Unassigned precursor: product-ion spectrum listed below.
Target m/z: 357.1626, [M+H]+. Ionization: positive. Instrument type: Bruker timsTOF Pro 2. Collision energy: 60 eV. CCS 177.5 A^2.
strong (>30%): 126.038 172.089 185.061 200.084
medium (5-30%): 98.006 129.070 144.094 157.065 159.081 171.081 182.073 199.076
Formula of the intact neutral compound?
C20H24N2O2S
Any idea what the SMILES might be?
Cc1cc2c(cc1C)C1(CCO2)CC1C(=O)NC(C)(C)c1nccs1
